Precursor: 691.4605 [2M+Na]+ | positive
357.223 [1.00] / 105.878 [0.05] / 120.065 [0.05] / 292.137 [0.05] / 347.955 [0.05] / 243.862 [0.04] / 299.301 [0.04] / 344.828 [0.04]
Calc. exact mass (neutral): 334.2369
Write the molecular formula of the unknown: C18H30N4O2
Which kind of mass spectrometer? Bruker timsTOF Pro 2
CE: 60 eV
CCS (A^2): 285.3
